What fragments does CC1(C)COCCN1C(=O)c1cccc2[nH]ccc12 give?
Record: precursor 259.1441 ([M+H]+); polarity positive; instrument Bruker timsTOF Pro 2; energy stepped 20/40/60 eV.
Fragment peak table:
(259.1449 : 19) [C15H19N2O2+]
(187.0872 : 30) [C11H11N2O+]
(144.0451 : 100) [C9H6NO+]
(143.0611 : 4) [C9H7N2+]
(116.0503 : 84) [C8H6N+]
(89.0395 : 16)
